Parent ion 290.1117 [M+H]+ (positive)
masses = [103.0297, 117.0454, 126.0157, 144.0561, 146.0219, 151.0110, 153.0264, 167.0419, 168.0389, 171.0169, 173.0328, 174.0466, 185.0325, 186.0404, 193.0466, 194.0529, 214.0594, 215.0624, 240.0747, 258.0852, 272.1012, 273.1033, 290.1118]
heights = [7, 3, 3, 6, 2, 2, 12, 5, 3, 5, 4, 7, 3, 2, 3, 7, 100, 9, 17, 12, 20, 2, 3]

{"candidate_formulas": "C12H14F3N3O2 (+2.1 ppm), C8H21Cl2N5O2 (-9.7 ppm), C12H20ClN3OS (+9.9 ppm); 27 CHNOPSFCl formulas within 10 ppm", "formula": "C12H14F3N3O2", "precursor_ion": "C12H15F3N3O2+", "groups": "alcohol; methoxy; nitrile; pyridine; trifluoromethyl", "name": "2-[(2-hydroxy-3-methoxypropyl)(methyl)amino]-6-(trifluoromethyl)pyridine-3-carbonitrile", "smiles": "COCC(O)CN(C)c1nc(C(F)(F)F)ccc1C#N", "instrument": "Bruker timsTOF Pro 2", "collision_energy": "stepped 20/40/60 eV", "ccs": "157.9"}
